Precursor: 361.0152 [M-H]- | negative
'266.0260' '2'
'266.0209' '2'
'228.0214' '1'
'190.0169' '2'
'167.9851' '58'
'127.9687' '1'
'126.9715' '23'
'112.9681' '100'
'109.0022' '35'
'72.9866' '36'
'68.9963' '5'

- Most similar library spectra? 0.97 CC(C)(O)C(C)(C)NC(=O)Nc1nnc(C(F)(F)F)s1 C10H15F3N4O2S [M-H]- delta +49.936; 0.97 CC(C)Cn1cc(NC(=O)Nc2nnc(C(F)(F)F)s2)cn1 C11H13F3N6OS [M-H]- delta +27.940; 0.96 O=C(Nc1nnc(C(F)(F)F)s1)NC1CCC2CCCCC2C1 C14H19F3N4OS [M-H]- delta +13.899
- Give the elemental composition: C13H10ClF3N4OS
- Fragment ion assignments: 167.9851 C3HF3N3S-; 68.9963 CF3-
- Rings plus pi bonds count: 9
- What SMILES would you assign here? O=C(Nc1nnc(C(F)(F)F)s1)NC1CCc2cc(Cl)ccc21
- Instrument: Bruker timsTOF Pro 2
- Collision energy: 60 eV
- Collision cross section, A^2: 179.5
